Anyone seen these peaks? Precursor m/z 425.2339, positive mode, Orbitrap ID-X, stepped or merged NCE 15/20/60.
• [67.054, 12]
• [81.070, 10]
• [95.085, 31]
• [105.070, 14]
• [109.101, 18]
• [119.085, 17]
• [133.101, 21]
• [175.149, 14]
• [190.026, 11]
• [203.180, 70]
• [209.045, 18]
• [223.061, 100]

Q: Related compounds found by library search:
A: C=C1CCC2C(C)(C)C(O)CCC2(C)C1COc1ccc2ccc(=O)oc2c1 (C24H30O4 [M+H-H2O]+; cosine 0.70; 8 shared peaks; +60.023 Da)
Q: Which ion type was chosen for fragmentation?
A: [M+H-H2O]+
Q: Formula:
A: C26H34O6
Q: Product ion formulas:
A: 223.061 C11H11O5+; 203.180 C15H23+; 95.085 C7H11+
Q: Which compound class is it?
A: Phenylpropanoids and polyketides > Coumarins and derivatives
Q: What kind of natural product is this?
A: Shikimates and Phenylpropanoids / Coumarins
Q: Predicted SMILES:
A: COc1cc2ccc(=O)oc2c(OC)c1OCC1C(C)=CCC2C(C)(C)C(O)CCC12C
